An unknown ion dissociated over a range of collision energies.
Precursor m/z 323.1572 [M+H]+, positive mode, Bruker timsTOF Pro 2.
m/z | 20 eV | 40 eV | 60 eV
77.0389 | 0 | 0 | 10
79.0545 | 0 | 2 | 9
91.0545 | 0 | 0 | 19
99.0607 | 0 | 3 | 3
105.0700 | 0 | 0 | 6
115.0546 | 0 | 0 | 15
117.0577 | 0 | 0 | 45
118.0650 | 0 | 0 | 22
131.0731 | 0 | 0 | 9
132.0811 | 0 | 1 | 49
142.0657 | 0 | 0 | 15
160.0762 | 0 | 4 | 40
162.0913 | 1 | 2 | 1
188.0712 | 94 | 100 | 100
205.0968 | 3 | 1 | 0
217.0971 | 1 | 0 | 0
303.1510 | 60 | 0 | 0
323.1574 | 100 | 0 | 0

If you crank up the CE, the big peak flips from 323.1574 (C17H21F2N2O2+) to 188.0712 (C11H10NO2+).
1. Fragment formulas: 303.1510 C17H20FN2O2+; 188.0712 C11H10NO2+; 160.0762 C10H10NO+; 142.0657 C7H9FNO+; 132.0811 C9H10N+; 118.0650 C8H8N+; 117.0577 C8H7N+; 115.0546 C9H7+
2. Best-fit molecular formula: C17H20F2N2O2
3. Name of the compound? N-[(2,2-difluorocyclopentyl)methyl]-1-methyl-2-oxo-1,2,3,4-tetrahydroquinoline-6-carboxamide
4. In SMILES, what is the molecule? CN1C(=O)CCc2cc(C(=O)NCC3CCCC3(F)F)ccc21
